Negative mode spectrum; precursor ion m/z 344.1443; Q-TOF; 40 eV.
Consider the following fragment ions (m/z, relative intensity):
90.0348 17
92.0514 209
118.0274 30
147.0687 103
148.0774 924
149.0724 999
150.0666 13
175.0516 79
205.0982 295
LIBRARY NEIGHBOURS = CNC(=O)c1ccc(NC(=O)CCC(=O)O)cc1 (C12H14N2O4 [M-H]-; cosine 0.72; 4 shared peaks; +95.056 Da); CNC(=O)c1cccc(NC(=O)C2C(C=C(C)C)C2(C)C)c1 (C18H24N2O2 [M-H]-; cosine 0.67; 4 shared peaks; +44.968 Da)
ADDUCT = [M-H]-
NEUTRAL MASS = 345.1511
FORMULA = C18H23N3O2S
PRECURSOR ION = C18H22N3O2S-
FRAGMENTS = 205.0982 C11H13N2O2-, 149.0724 C8H9N2O-, 148.0774 C9H10NO-
RDBE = 9
SMILES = CCC(=O)Nc1cccc(C(=O)N(C)C(C)c2sc(C)nc2C)c1
NAME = N-[1-(2,4-dimethyl-1,3-thiazol-5-yl)ethyl]-N-methyl-3-propanamidobenzamide
